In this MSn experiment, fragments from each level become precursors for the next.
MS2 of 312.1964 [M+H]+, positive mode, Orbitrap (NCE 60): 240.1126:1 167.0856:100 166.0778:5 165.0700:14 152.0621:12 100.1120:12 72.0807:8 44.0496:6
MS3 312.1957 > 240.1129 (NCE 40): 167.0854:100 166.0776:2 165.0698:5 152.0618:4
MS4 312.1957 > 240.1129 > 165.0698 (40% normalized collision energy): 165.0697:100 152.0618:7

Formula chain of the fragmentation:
C20H26NO2+ -(C4H10N)-> C16H16O2+ -(C3H7O2)-> C13H9+
- So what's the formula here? C20H25NO2
- Annotation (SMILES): c1ccccc1C(C(=O)OCCN(CC)CC)c1ccccc1
- Which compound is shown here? adiphenine
